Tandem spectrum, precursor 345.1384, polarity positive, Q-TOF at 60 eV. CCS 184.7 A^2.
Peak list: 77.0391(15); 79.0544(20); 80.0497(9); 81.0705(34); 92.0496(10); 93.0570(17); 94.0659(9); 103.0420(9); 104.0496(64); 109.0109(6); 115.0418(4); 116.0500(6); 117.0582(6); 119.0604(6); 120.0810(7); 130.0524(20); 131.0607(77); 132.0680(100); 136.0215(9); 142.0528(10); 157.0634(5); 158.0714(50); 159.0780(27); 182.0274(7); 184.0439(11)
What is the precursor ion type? [M+H]+. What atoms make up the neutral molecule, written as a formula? C17H20N4O2S. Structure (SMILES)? CS(=O)(=O)c1ccccc1-n1cc(NC2CCC(C#N)CC2)cn1.
